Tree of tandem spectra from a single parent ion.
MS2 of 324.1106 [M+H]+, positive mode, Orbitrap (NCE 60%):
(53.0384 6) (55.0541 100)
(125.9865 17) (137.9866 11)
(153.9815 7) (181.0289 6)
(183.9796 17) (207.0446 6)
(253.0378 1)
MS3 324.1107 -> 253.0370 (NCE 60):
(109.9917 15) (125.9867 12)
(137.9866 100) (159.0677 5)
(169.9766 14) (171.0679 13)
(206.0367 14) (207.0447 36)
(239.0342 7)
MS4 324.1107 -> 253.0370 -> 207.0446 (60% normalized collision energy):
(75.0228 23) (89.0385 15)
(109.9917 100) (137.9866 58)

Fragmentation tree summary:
C15H19ClN3O3+ -(C4H9N)-> C11H10ClN2O3+ -(NO2)-> C11H10ClNO+
Predicted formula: C15H18ClN3O3
Structure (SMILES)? O=C(c1ccc([N+](=O)[O-])cc1Cl)N1CCN(CC2CC2)CC1
